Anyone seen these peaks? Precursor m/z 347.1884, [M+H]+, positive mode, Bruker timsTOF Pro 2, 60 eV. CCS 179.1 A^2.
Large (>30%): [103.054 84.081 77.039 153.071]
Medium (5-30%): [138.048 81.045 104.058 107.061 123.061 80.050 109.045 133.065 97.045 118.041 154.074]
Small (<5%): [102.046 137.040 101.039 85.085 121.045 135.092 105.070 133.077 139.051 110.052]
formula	C18H23FN4O2
rdbe	9
smiles	COc1cccc(F)c1C(C)NC(=O)N1CCCCC1c1cn[nH]c1
